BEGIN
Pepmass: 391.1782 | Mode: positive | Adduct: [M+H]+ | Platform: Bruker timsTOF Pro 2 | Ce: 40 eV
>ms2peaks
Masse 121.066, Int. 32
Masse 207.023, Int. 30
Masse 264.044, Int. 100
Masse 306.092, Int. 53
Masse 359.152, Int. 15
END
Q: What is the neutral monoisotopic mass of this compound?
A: 390.1726
Q: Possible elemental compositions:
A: C14H26F4N4O2S (-0.9 ppm), C19H26N4O3S (-4.2 ppm), C14H23F5N4O3 (+4.8 ppm), C18H31ClN2O3S (-8.9 ppm); 107 CHNOPSFCl formulas within 10 ppm
Q: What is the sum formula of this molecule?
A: C19H26N4O3S
Q: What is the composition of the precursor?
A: C19H27N4O3S+
Q: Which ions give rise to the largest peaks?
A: 359.152 C18H23N4O2S+, 306.092 C14H16N3O3S+, 264.044 C11H10N3O3S+, 207.023 C9H7N2O2S+
Q: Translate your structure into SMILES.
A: CC(CNC(=O)c1nccc2c(S(N)(=O)=O)cccc12)CN1CCCCC1
